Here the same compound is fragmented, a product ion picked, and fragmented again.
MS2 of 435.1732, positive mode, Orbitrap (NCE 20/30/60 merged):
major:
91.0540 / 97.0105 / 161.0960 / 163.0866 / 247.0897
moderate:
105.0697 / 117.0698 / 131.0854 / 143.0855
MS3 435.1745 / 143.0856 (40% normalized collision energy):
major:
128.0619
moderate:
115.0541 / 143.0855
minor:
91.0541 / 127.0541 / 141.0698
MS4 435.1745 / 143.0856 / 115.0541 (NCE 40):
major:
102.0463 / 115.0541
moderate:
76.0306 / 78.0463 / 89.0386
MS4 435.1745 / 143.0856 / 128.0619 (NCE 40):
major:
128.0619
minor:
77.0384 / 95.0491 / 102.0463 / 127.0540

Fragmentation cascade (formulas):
C25H27N2O3S+, minus C14H16N2O3S gives C11H11+, minus C2H4 gives C9H7+
C25H27N2O3S+, minus C14H16N2O3S gives C11H11+, minus CH3 gives C10H8+
What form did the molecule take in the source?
[M+H]+
Which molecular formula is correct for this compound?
C25H26N2O3S
Resolved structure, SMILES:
O=C(Cc1ccc(NC(=O)C2(c3ccccc3)CCOCC2)cc1)NCc1cccs1
